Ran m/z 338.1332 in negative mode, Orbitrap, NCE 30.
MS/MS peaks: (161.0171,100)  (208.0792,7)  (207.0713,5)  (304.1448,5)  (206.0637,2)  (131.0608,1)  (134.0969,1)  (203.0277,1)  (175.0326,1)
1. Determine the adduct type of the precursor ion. [M-H]-
2. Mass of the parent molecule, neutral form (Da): 339.1405
3. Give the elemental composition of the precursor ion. C19H20N3OS-
4. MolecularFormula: C19H21N3OS
5. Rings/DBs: 11
6. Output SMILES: n1c(CSCC(=O)Nc2c(C)cc(C)cc2C)[nH]c2ccccc12
